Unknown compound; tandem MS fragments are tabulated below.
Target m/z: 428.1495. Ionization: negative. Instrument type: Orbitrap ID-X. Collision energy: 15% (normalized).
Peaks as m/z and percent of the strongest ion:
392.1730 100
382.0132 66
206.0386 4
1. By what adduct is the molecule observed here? [M+Cl]-
2. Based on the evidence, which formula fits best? C21H23N5O3
3. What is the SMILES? c1ccc(C(=O)N2CCOCC2)c(C)c1NC(=O)c1cnc2c(c1)c(C)nn2C
